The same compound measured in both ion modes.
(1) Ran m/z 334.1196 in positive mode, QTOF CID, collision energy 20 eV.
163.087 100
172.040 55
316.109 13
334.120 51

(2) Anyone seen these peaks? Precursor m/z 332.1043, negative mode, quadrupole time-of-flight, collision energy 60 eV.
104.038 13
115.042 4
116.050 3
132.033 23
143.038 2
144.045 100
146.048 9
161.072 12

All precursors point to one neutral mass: 333.1123 from 334.1196 as [M+H]+, 333.1116 from 332.1043 as [M-H]-.
- Formula: C19H15N3O3
- What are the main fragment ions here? from the [M+H]+ precursor, 316.109 C19H14N3O2+, 172.040 C10H6NO2+, 163.087 C9H11N2O+
- SMILES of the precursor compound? CCc1nc2cc(NC(=O)c3c[nH]c4ccccc4c3=O)ccc2o1
